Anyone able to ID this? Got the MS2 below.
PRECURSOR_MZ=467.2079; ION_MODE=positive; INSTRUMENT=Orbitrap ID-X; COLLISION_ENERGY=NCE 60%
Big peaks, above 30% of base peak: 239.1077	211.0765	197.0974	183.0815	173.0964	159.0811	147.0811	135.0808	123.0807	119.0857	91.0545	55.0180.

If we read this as [M+H]+, the neutral should be 467.2079 - 1.0073 = 466.2006 Da.
113 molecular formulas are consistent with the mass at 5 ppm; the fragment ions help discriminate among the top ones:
C28H26N4O3 +0.3 ppm, 100%
C24H31FO8 +0.7 ppm, 100%
C28H34O2S2 +1.3 ppm, 100%
C27H30O7 +3.2 ppm, 100%
Equal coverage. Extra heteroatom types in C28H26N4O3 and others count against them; C27H30O7 stands (+3.2 ppm, RDBE 13).
Major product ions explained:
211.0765 C14H11O2+, loss of C13H20O5
197.0974 C14H13O+, loss of C13H18O6
183.0815 C13H11O+, loss of C14H20O6
173.0964 C12H13O+, loss of C15H18O6
159.0811 C11H11O+, loss of C16H20O6
147.0811 C10H11O+, loss of C17H20O6
135.0808 C9H11O+, loss of C18H20O6
123.0807 C8H11O+, loss of C19H20O6
91.0545 C7H7+, loss of C20H24O7
Biosynthetic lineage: Terpenoids / Triterpenoids
Pretty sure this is Nimbolide, C27H30O7, SMILES COC(=O)CC1C2(C)C3=C(C)C(c4ccoc4)CC3OC2C2OC(=O)C3(C)C=CC(=O)C1(C)C23.
